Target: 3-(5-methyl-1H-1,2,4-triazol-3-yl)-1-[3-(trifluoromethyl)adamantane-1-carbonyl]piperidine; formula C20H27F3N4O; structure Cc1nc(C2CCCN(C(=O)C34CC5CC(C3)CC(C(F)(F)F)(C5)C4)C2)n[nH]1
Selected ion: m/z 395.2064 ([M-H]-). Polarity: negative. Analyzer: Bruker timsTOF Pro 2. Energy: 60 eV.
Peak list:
m/z 95.0494 intensité 85 C6H7O-
m/z 108.0571 intensité 21 C5H6N3-
m/z 121.0646 intensité 17
m/z 132.0565 intensité 15 C7H6N3-
m/z 134.0716 intensité 11 C7H8N3-
m/z 135.0672 intensité 10 C6H7N4-
m/z 136.0878 intensité 80 C7H10N3-
m/z 148.0877 intensité 55 C8H10N3-
m/z 163.0990 intensité 27 C8H11N4-
m/z 245.1165 intensité 6 C13H16F3O-
m/z 246.1114 intensité 36 C12H15F3NO-
m/z 272.1267 intensité 4 C14H17F3NO-
m/z 326.1484 intensité 8 C16H19F3N3O-
m/z 377.1934 intensité 3 C20H24F3N4-
m/z 395.2091 intensité 100 C20H26F3N4O-
